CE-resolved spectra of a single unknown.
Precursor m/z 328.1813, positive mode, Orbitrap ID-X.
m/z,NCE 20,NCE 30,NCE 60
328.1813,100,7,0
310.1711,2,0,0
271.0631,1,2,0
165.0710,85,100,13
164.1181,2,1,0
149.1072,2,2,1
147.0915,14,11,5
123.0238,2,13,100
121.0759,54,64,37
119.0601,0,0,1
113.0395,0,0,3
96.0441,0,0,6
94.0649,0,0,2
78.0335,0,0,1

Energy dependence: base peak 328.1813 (C19H23FN3O+) at low CE -> 123.0238 (C7H4FO+) at high CE.
1. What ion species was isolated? [M+H]+
2. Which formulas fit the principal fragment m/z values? 165.0710 C10H10FO+; 147.0915 C9H11N2+; 123.0238 C7H4FO+; 121.0759 C7H9N2+
3. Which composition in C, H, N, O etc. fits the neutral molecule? C19H22FN3O
4. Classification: Organic oxygen compounds > Organooxygen compounds > Carbonyl compounds
5. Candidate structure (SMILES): n1ccccc1N1CCN(CCCC(=O)c2ccc(F)cc2)CC1
6. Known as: Azaperone
